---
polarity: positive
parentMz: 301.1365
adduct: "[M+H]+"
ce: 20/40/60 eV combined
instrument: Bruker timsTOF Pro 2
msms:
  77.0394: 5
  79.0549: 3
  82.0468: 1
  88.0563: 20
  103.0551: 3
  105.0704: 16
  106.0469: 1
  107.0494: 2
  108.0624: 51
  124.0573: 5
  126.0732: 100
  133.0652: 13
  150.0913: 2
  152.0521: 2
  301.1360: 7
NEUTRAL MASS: 300.1285
PRECURSOR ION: C14H19F2N2O3+
FRAGMENTS: 133.0652 C9H9O+; 126.0732 C4H10F2NO+; 124.0573 C4H8F2NO+; 108.0624 C4H8F2N+; 105.0704 C8H9+; 88.0563 C4H7FN+
FORMULA: C14H18F2N2O3
RDBE: 6
GROUPS: alcohol; urea; benzene ring
SMILES: O=C(NC1COc2ccccc2C1)N(CCO)CC(F)F
